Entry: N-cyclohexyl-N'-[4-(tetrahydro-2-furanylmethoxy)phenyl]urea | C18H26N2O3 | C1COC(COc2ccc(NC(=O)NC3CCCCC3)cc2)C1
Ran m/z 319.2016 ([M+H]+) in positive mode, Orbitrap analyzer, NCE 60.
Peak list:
# tall, above 30% of base peak
110.0595, 67.0538, 43.0176, 55.0539, 85.0643, 108.0439, 57.0695
# medium, 5-30%
83.0851
